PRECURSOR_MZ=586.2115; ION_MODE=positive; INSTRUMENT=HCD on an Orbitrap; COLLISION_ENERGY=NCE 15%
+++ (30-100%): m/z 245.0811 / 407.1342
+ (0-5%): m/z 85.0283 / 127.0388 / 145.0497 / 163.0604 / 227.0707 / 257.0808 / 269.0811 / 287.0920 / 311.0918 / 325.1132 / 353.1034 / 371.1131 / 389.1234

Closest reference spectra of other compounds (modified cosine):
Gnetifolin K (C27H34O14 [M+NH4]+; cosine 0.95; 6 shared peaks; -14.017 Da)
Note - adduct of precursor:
[M+NH4]+
Neutral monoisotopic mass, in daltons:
568.1792
What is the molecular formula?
C26H32O14
Which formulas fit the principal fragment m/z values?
407.1342 C20H23O9+, 245.0811 C14H13O4+, 145.0497 C6H9O4+
Biosynthetic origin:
Shikimates and Phenylpropanoids > Stilbenoids > Monomeric stilbenes
Which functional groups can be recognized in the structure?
phenol; alcohol; glycoside; benzene ring
Q: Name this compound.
Mulberroside A
What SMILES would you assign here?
C1(CO)OC(Oc2cc(O)cc(C=Cc3ccc(OC4OC(CO)C(O)C(O)C4O)cc3O)c2)C(O)C(O)C1O
